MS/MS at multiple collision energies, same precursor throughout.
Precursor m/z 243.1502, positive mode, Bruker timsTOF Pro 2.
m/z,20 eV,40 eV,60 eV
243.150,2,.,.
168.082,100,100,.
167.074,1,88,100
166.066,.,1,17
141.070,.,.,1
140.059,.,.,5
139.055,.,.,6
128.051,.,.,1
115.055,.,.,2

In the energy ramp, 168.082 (C12H10N+) starts as the base peak and 167.074 (C12H9N+) ends as it.
{"adduct": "[M+H]+", "fragments": "168.082 C12H10N+; 167.074 C12H9N+; 166.066 C12H8N+", "formula": "C15H18N2O", "smiles": "OCCCNC(c1ccccc1)c1ccccn1", "name": "3-{[phenyl(pyridin-2-yl)methyl]amino}propan-1-ol"}
